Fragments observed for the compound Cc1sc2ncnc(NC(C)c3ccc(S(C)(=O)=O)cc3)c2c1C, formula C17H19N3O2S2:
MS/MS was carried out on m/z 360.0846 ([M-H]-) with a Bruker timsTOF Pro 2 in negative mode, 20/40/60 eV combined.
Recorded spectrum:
m/z 93.035 intensité 3
m/z 118.030 intensité 5
m/z 155.017 intensité 4 <C7H7O2S->
m/z 266.076 intensité 2 <C15H12N3S->
m/z 282.072 intensité 100
m/z 330.039 intensité 5 <C15H12N3O2S2->
m/z 345.062 intensité 17 <C16H15N3O2S2->
m/z 360.085 intensité 87 <C17H18N3O2S2->
Ion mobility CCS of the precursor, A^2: 189.8
